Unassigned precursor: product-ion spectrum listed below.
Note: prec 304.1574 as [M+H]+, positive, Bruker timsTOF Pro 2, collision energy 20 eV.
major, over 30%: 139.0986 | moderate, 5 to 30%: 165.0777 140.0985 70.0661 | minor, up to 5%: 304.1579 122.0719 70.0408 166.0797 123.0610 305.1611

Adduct [M+H]+ -> M = 304.1574 - 1.0073 = 303.1501 Da
Mass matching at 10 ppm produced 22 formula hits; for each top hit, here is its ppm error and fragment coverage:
C12H19F2N5O2 -1.8 ppm, 99%
C15H18FN5O +1.9 ppm, 99%
C13H23FN3O2P -3.5 ppm, 99%
C14H22FNO5 +6.3 ppm, 99%
Fragment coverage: C15H18FN5O equals C12H19F2N5O2. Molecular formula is C15H18FN5O (+1.9 ppm, RDBE 9).
Annotated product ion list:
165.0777 C7H9N4O+, loss of C8H10FN
70.0661 C4H8N+, loss of C11H11FN4O; pyrrolinium (proline/pyrrolidine immonium)
Explained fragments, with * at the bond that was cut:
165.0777 *C(=O)N1CCCC1c1nc[nH]n1
70.0661 *C1CCCN1*
Taken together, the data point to O=C(NCCc1ccc(F)cc1)N1CCCC1c1nc[nH]n1 (C15H18FN5O).
